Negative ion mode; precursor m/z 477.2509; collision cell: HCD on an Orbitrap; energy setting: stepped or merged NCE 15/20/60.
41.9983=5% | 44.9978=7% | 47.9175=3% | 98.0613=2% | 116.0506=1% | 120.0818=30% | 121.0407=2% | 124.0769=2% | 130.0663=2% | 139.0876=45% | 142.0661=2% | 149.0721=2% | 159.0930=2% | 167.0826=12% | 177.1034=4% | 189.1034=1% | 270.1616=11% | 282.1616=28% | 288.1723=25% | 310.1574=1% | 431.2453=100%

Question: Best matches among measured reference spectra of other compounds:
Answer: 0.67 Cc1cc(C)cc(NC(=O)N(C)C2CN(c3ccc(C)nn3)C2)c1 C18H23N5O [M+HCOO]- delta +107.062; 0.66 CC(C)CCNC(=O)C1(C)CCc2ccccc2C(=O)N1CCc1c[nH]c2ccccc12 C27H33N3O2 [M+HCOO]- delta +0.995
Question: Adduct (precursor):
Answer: [M+HCOO]-
Question: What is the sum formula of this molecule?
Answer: C26H32N4O2
Question: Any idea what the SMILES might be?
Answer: Cc1cc(C)cc(NC(=O)CN2CCC(C(=O)NCCc3c[nH]c4ccccc34)CC2)c1
